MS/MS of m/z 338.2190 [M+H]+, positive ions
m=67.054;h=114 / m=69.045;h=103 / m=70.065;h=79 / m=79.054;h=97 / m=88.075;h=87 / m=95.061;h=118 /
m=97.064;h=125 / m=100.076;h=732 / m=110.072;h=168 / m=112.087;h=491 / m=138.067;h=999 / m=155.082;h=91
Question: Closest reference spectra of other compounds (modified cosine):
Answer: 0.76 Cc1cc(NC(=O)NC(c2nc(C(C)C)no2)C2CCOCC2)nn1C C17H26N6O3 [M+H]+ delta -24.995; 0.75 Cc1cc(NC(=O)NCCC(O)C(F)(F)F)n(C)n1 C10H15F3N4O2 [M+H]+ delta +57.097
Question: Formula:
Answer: C16H27N5O3
Question: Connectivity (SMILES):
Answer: Cc1cc(NC(=O)NCC(C2CCOC2)N2CCOCC2)n(C)n1
Question: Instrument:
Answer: Bruker timsTOF Pro 2
Question: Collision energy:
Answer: 60 eV
Question: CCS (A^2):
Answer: 183.7
